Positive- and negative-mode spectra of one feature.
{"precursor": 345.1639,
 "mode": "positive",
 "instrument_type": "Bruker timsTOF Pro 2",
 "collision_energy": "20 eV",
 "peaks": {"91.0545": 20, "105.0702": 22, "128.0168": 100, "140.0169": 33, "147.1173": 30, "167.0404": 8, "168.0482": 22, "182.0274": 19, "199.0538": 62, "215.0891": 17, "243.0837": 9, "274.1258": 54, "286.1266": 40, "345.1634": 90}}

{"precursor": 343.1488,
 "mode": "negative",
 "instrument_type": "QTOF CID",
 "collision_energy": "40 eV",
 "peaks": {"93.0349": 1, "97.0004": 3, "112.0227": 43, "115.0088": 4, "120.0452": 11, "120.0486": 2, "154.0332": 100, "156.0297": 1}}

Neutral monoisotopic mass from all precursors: 344.1566 from 345.1639 as [M+H]+; 344.1561 from 343.1488 as [M-H]-.
What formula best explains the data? C19H24N2O2S. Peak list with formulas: from the [M-H]- precursor, 154.0332 C7H8NOS-, 112.0227 C5H6NS-. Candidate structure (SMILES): CC(=O)NCc1ccc(C(=O)NC(C)C(C)(C)c2ccccc2)s1.
